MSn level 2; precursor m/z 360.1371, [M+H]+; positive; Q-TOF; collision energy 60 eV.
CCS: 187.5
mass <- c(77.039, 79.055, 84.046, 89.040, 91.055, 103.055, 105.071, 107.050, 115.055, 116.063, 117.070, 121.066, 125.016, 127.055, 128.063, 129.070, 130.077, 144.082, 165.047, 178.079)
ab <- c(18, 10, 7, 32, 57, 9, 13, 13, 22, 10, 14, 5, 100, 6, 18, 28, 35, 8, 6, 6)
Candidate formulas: C11H15F6N7 (+1.4 ppm), C20H22ClNO3 (+2.8 ppm), C14H27ClFNO4S (-9.8 ppm); 83 CHNOPSFCl formulas within 10 ppm
Molecular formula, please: C20H22ClNO3
Major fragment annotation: 130.077 C10H10+; 129.070 C10H9+; 125.016 C7H6Cl+; 91.055 C7H7+; 89.040 C7H5+
What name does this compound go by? 1-{3-[(2-chlorophenyl)methyl]azetidin-1-yl}-2-[3-(hydroxymethyl)phenoxy]propan-1-one
Structural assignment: CC(Oc1cccc(CO)c1)C(=O)N1CC(Cc2ccccc2Cl)C1
